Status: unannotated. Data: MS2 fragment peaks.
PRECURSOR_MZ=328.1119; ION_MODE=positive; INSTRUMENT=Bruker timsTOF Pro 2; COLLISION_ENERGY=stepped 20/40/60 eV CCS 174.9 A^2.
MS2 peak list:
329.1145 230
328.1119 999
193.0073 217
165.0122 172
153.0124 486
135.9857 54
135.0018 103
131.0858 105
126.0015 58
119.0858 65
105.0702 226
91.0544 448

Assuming [M+H]+, subtracting the adduct gives 328.1119 - 1.0073 = 327.1046 Da for the neutral.
Accurate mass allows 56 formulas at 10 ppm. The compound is C17H17N3O2S (+1.5 ppm, 11 rings plus double bonds).
Interpreting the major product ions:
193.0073 C8H5N2O2S+, loss of C9H13N
165.0122 C7H5N2OS+, loss of C10H13NO
153.0124 C6H5N2OS+, loss of C11H13NO
135.9857 C6H2NOS+, loss of C11H16N2O
135.0018 C6H3N2S+, loss of C11H15NO2
119.0858 C9H11+, loss of C8H7N3O2S
105.0702 C8H9+, loss of C9H9N3O2S
91.0544 C7H7+, loss of C10H11N3O2S; benzyl/tropylium
Structural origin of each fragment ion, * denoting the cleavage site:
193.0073 *C(=O)Cn1cnc2ccsc2c1=O
165.0122 *Cn1cnc2ccsc2c1=O
153.0124 *n1cnc2ccsc2c1=O
119.0858 *CC(C)c1ccccc1
In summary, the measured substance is s1ccc2ncn(CC(=O)NCC(C)c3ccccc3)c(=O)c12, of composition C17H17N3O2S.
